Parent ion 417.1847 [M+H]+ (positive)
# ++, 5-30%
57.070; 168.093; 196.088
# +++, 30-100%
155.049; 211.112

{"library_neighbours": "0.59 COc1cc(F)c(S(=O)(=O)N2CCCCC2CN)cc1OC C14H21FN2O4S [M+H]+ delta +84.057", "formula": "C22H28N2O4S", "diagnostic_ions": "57.070 = butyl cation", "smiles": "COCCOC(=O)C1=C(C)N=C2SC(C)C(=O)N2C1c1ccc(C(C)(C)C)cc1", "instrument": "Orbitrap ID-X", "collision_energy": "NCE 60"}
